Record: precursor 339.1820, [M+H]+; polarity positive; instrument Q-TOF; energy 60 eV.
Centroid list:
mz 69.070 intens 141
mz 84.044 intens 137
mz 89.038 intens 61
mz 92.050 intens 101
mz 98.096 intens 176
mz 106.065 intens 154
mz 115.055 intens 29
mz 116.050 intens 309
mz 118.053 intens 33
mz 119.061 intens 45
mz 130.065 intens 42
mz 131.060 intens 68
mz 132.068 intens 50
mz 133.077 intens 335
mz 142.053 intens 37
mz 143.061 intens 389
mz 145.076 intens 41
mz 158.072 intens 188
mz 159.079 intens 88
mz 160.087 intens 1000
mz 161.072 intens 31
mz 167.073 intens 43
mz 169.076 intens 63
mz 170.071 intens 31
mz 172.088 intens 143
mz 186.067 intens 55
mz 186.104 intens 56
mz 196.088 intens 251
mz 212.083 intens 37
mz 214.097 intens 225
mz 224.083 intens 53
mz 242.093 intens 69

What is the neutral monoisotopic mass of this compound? 338.1743. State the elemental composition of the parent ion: C19H23N4O2+. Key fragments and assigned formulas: 160.087 C9H10N3+, 143.061 C9H7N2+, 133.077 C8H9N2+. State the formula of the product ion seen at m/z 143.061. C9H7N2+. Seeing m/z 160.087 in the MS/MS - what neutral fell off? C10H13NO2. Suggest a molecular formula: C19H22N4O2. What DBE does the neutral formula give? 11. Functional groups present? amide, lactam, benzene ring, pyrazole. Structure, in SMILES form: c1ccc(-c2ccn[nH]2)cc1NC(=O)C1CC(=O)N(C2CCCC2)C1.
